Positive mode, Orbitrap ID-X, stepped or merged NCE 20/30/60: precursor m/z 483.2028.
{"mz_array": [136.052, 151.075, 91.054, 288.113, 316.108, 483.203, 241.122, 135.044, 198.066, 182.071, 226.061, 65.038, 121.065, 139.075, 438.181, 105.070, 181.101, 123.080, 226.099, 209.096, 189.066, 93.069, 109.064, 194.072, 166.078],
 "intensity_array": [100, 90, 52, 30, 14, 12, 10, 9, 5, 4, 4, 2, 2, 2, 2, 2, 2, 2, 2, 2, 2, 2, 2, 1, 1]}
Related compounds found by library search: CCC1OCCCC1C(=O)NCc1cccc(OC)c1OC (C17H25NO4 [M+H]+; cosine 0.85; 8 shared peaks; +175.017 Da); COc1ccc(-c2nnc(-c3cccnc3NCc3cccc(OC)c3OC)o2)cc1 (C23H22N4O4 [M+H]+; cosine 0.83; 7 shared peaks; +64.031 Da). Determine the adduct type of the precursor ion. [M+H]+. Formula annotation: C28H26N4O4. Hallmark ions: 91.054 = benzyl/tropylium. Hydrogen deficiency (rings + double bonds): 18. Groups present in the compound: amide; methoxy; benzene ring; indole; pyrimidine. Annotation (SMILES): COc1cccc(CNC(=O)Cn2c3ccccc3c3ncn(Cc4ccccc4)c(=O)c32)c1OC.
